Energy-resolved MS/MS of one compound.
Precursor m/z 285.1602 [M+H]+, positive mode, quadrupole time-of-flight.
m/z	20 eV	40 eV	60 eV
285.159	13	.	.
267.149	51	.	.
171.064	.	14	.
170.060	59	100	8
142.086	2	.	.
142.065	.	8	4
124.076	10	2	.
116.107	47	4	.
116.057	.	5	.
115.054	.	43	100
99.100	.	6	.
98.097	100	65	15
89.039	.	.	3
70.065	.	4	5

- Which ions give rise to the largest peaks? 267.149 C17H19N2O+, 170.060 C11H8NO+, 124.076 C7H10NO+, 116.107 C6H14NO+, 98.097 C6H12N+
- Formula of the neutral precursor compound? C17H20N2O2
- Proposed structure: CC1(O)CCCN(C(=O)c2ccc(-c3ccccc3)[nH]2)C1
